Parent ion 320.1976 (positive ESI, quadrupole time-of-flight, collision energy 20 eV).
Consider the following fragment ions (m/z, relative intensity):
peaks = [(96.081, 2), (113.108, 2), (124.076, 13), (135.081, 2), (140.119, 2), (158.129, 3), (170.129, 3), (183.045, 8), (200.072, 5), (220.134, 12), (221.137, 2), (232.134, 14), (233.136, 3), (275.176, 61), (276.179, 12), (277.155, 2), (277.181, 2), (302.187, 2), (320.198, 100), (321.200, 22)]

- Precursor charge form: [M+H]+
- Enter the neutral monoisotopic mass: 319.1896
- Which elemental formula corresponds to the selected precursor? C17H26N3O3+
- Assign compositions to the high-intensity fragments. 275.176 C16H23N2O2+; 232.134 C14H18NO2+; 220.134 C13H18NO2+; 200.072 C12H10NO2+; 124.076 C7H10NO+
- What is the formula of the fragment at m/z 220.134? C13H18NO2+
- Which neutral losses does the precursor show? CH3NO (formamide (or NH3 + CO)) to 275.176
- Elemental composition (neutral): C17H25N3O3
- Rings/DBs: 7
- Which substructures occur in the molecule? amide, tertiary amine, benzene ring
- Proposed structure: Cc1cc(C)cc(OCC(=O)N2CCCN(CC(N)=O)CC2)c1
